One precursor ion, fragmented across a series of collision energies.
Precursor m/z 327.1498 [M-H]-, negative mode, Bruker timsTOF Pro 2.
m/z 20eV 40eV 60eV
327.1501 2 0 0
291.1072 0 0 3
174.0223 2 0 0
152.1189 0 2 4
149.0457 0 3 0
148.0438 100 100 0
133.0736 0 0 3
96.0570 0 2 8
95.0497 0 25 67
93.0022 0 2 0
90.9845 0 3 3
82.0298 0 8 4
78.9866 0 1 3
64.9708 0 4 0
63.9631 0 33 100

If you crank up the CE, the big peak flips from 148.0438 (C5H10NO2S-) to 63.9631 (O2S-).
Formula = C14H24N4O3S
Smiles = CCC(C)n1nc(NC(=O)N2CCCS(=O)(=O)CC2)cc1C
